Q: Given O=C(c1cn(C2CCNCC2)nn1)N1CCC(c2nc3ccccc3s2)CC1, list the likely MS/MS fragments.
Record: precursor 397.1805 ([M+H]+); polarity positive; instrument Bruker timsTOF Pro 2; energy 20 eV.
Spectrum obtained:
82.0657:38[C5H8N+] 84.0814:212[C5H10N+] 151.0872:156 217.0803:62[C12H13N2S+] 219.0960:333[C12H15N2S+] 286.1020:325 314.1074:183[C15H16N5OS+] 397.1808:999[C20H25N6OS+]
Ion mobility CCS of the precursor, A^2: 195.2
